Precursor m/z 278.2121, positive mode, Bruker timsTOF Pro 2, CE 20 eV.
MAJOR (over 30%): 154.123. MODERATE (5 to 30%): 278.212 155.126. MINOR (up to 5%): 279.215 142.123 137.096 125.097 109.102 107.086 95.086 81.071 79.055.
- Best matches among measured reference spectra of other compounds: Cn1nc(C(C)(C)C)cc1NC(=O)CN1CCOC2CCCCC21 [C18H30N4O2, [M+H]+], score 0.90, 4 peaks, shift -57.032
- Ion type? [M+H]+
- Which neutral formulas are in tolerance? C17H27NO2 (+2.3 ppm), C10H24FN7O (+7.9 ppm), C14H31NO2S (-9.8 ppm); 6 CHNOPSFCl formulas within 10 ppm
- State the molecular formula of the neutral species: C17H27NO2
- What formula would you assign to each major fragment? 154.123 C9H16NO+, 142.123 C8H16NO+, 95.086 C7H11+
- Anyone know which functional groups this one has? amide
- Structure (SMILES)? C1COCCC1(CC=C)NC(=O)CC1CC2CCC1C2
